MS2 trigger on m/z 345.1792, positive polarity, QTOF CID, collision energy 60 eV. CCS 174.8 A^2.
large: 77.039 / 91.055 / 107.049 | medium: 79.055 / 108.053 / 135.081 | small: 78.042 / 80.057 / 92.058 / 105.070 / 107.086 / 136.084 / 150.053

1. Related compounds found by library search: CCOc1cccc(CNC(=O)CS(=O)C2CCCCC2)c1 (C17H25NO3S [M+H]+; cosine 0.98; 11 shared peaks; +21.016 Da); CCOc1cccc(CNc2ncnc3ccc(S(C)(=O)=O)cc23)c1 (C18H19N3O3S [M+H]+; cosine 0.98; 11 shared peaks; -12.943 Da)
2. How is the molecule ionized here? [M+H]+
3. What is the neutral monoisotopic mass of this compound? 344.1712
4. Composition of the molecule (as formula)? C17H23F3N2O2
5. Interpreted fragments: 107.049 C7H7O+, 91.055 C7H7+, 77.039 C6H5+
6. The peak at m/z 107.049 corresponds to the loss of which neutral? C10H17F3N2O
7. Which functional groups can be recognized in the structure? amide; tertiary amine; benzene ring; piperidine; trifluoromethyl
8. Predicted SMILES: CCOc1cccc(CN2CC(NC(C)=O)CCC2C(F)(F)F)c1
